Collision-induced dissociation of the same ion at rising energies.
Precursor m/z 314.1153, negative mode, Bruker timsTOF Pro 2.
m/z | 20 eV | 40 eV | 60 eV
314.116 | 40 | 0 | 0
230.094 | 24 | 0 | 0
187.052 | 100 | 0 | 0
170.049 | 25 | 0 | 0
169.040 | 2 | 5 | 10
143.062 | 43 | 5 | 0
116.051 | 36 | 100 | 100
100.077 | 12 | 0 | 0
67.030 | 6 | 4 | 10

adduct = [M-H]-
fragments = 230.094 C12H12N3O2-; 170.049 C10H6N2O-; 143.062 C9H7N2-; 116.051 C8H6N-; 100.077 C5H10NO-; 67.030 C3H3N2-
formula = C16H17N3O4
smiles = c1ccnn1-c1ccccc1C(=O)N1CCOC(CC(=O)O)C1
